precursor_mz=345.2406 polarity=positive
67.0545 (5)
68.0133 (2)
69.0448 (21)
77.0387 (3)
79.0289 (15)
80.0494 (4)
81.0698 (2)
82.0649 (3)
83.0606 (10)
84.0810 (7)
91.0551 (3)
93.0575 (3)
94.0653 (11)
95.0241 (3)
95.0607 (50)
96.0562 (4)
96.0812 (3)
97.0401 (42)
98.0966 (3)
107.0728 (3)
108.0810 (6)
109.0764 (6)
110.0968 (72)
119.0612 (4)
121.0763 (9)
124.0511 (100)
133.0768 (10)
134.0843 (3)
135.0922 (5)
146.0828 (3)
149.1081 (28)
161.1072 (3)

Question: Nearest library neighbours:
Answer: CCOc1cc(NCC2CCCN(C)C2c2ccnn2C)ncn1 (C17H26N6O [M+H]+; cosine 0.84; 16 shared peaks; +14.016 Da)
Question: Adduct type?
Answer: [M+H]+
Question: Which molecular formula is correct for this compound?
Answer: C18H28N6O
Question: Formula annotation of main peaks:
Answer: 124.0511 C5H6N3O+, 110.0968 C7H12N+, 95.0607 C5H7N2+
Question: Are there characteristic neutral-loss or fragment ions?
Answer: 84.0810 = tetrahydropyridinium (piperidine type)
Question: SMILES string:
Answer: CC(C)Oc1nccnc1NCC1CCCN(C)C1c1ccnn1C
Question: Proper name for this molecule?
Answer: N-{[(2R,3S)-1-methyl-2-(1-methyl-1H-pyrazol-5-yl)piperidin-3-yl]methyl}-3-(propan-2-yloxy)pyrazin-2-amine
Question: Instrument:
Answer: Bruker timsTOF Pro 2
Question: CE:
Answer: 60 eV
Question: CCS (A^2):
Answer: 183.5
